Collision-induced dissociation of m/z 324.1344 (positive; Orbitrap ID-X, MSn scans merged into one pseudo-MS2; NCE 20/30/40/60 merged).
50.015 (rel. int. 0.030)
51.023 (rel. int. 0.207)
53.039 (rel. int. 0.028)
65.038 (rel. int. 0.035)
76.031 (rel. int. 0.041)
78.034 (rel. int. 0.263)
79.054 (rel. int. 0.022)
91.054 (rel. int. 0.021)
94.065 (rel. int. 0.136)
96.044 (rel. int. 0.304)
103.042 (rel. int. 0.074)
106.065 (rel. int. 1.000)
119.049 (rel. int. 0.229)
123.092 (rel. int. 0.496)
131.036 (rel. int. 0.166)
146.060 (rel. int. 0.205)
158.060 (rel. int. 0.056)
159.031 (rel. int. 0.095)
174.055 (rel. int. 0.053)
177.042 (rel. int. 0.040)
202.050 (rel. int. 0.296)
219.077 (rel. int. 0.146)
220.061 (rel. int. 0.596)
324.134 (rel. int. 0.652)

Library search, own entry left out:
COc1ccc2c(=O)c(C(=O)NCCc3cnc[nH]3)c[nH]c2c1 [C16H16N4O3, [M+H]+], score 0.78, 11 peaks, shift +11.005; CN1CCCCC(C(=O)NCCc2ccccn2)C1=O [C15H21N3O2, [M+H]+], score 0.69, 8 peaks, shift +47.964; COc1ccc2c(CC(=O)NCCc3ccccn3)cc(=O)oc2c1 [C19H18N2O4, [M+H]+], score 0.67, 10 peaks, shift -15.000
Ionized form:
[M+H]+
Formula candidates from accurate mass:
C18H17N3O3 (+0.4 ppm), C10H19ClFN7O2 (-0.5 ppm), C10H18F5N3O3 (+0.9 ppm), C15H18FN3O4 (-3.1 ppm); 22 CHNOPSFCl formulas within 5 ppm
Which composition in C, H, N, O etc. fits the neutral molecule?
C18H17N3O3
Annotate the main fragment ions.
202.050 C11H8NO3+; 123.092 C7H11N2+; 106.065 C7H8N+
From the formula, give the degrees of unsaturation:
12
Enter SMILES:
COc1ccc2c(=O)c(C(=O)NCCc3ccccn3)c[nH]c2c1
